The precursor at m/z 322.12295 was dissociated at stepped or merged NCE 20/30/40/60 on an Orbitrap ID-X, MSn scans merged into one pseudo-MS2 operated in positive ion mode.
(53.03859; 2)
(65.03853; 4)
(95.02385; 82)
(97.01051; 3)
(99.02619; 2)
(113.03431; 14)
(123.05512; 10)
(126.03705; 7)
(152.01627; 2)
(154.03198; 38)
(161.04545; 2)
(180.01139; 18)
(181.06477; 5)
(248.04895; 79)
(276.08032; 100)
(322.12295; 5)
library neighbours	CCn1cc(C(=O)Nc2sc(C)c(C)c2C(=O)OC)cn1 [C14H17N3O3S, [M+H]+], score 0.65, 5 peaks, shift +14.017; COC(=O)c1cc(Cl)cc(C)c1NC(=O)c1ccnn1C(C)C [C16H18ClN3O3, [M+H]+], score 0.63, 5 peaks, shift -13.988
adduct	[M+H]+
candidate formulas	C20H16FNO2 (-2.6 ppm), C15H19N3O3S (+3.0 ppm), C13H21F2N3S2 (+3.7 ppm); 26 CHNOPSFCl formulas within 5 ppm
formula	C15H19N3O3S
precursor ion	C15H20N3O3S+
fragments	276.08032 C13H14N3O2S+; 248.04895 C11H10N3O2S+; 180.01139 C8H6NO2S+; 154.03198 C7H8NOS+; 95.02385 C4H3N2O+
